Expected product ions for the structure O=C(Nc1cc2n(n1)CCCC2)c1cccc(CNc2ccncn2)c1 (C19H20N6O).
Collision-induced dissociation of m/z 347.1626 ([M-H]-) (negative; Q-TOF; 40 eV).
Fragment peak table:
94.041 100
106.041 7
184.088 27
197.080 11
320.149 6
347.158 8
Ion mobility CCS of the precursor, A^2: 205.0
